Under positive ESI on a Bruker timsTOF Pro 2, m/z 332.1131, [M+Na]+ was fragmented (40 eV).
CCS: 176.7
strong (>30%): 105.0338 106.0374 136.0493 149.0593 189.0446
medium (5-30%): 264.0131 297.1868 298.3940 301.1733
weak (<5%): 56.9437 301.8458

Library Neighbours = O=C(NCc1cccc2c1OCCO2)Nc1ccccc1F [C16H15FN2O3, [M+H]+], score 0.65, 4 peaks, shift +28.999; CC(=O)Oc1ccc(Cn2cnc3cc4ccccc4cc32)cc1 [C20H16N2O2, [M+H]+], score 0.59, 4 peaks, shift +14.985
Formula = C15H20ClN3O2
Precursor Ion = C15H20ClN3NaO2+
Fragments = 136.0493 C4H7N3NaO+; 106.0374 C3H5N3Na+; 105.0338 C7H5O+
Groups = benzene ring, aryl chloride
Smiles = Cc1nn(C(C)(C)C)c(=O)n1CCOc1cccc(Cl)c1
